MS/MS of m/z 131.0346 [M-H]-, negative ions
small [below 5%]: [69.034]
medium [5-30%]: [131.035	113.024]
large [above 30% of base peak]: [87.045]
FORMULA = C5H8O4
PRECURSOR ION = C5H7O4-
FRAGMENTS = 113.024 C5H5O3-; 87.045 C4H7O2-
NEUTRAL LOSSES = H2O (water) to 113.024; CO2 (carbon dioxide) to 87.045
CLASS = Lipids and lipid-like molecules > Fatty Acyls > Fatty acids and conjugates
NP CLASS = Fatty acids / Fatty Acids and Conjugates
SMILES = C(=O)(O)CC(C)C(=O)O
NAME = 2-Methylsuccinic acid
INSTRUMENT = Orbitrap ID-X, MSn scans merged into one pseudo-MS2
COLLISION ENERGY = merged NCE 20/30/40/60
